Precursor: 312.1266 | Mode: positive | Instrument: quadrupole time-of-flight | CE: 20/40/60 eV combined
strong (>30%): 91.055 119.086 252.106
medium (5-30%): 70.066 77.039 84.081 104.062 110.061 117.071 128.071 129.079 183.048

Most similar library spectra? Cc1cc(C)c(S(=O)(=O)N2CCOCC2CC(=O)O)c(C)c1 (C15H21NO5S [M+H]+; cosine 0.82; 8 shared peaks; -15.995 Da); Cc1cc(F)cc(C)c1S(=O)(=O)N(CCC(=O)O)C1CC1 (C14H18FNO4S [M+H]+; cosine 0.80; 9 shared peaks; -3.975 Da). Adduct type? [M+H]+. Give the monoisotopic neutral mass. 311.1191. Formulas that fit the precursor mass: C15H21NO4S (+0.6 ppm), C15H19ClFN3O (-2.4 ppm), C16H22FNS2 (+5.0 ppm), C11H20F2N3O3P (-5.5 ppm), C11H14F5N5 (+7.7 ppm); 35 CHNOPSFCl formulas within 10 ppm. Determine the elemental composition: C15H21NO4S. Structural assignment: Cc1cc(C)c(S(=O)(=O)N(CCC(=O)O)C2CC2)c(C)c1.
